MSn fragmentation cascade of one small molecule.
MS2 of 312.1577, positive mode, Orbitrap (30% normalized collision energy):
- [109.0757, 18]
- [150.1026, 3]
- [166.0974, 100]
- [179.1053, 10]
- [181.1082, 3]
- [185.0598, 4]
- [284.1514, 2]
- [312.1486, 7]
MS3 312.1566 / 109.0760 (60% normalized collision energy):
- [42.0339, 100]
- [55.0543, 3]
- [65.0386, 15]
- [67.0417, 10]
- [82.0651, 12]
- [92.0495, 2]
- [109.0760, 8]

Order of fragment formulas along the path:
C15H18N7O+, minus C9H9N5O gives C6H9N2+
ADDUCT: [M+H]+
FORMULA: C15H17N7O
SMILES: Cc1cc(C)n(CCNC(=O)c2nnn(-c3ccccc3)n2)n1
